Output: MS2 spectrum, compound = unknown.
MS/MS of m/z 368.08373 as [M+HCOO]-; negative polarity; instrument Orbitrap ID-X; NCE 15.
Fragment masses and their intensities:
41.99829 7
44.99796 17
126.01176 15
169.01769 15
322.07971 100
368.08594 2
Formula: C15H18ClN3OS. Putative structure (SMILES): CN(C)C(CNC(=O)Nc1ccc(Cl)cc1)c1cccs1.
